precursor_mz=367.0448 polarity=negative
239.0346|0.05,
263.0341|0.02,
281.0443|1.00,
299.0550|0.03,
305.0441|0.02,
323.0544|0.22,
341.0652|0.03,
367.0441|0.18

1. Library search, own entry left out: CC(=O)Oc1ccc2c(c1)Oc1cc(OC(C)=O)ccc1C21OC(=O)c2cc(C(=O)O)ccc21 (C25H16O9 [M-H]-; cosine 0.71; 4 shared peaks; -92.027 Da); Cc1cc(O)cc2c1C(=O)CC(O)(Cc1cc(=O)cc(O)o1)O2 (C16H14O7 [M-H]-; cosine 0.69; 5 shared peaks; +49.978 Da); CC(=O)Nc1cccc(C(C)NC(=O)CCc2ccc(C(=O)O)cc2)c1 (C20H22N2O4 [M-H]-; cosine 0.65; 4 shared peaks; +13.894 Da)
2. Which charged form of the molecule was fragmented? [M-H]-
3. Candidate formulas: C18H7F3N4O2 (-0.1 ppm), C23H10ClFN2 (+1.1 ppm), C16H12N6OS2 (+1.8 ppm), C9H22Cl2N4O3S2 (+2.8 ppm), C19H12O8 (-3.1 ppm); 88 CHNOPSFCl formulas within 5 ppm
4. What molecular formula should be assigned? C19H12O8
5. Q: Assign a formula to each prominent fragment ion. 323.0544 C18H11O6-; 299.0550 C16H11O6-; 281.0443 C16H9O5-; 239.0346 C14H7O4-
6. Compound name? Diacerein
7. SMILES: CC(=O)Oc1cccc2c1C(=O)c1c(OC(C)=O)cc(C(=O)O)cc1C2=O
8. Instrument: Orbitrap ID-X
9. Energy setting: NCE 15
